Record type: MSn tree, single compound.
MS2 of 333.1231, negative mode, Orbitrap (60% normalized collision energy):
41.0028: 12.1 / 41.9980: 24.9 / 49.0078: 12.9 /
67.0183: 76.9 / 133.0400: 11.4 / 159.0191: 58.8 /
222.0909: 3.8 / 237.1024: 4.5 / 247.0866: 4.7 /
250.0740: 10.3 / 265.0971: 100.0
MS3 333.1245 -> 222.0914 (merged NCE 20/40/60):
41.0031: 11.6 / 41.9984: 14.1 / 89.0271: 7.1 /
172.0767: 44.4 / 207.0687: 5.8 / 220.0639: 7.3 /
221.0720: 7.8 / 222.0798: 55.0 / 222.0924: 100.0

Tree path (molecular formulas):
C20H17N2O3- -(C5H5NO2)-> C15H12NO-
{"adduct": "[M-H]-", "formula": "C20H18N2O3", "smiles": "CCc1ccc(C(=O)Nc2cccc(NC(=O)c3ccco3)c2)cc1"}
